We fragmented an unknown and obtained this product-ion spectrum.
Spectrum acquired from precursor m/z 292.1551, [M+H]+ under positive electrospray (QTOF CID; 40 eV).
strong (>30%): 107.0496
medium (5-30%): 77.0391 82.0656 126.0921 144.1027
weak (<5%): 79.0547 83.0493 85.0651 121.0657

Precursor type [M+H]+; M(neutral) = 292.1551 - 1.0073 = 291.1478 Da.
Entry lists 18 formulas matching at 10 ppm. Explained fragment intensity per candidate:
C9H21N7O2S +0.3 ppm, 100%
C16H21NO4 +2.6 ppm, 100%
C10H22N5O3P +6.2 ppm, 100%
C9H18FN7O3 +7.9 ppm, 100%
Coverage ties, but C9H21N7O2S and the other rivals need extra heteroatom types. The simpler C16H21NO4 is right (+2.6 ppm; RDBE 7).
Candidate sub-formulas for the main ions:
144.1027 C7H14NO2+, loss of C9H8O2
126.0921 C7H12NO+, loss of C9H10O3
121.0657 C8H9O+, loss of C8H13NO3
107.0496 C7H7O+, loss of C9H15NO3; hydroxybenzyl
83.0493 C5H7O+, loss of C11H15NO3
82.0656 C5H8N+, loss of C11H14O4
77.0391 C6H5+, loss of C10H17NO4; phenyl
Hit: 2-{1-[3-(4-hydroxyphenyl)propanoyl]piperidin-4-yl}acetic acid, C16H21NO4, c1(CCC(=O)N2CCC(CC(=O)O)CC2)ccc(O)cc1
